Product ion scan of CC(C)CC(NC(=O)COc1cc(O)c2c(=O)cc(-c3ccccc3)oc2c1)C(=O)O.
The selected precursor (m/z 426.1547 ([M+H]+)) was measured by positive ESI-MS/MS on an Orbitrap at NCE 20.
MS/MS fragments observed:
MAJOR: [426.1558]
MODERATE: [380.1503, 295.0606, 86.0962]
MINOR: [255.0656, 267.0653, 408.1464, 279.0882]
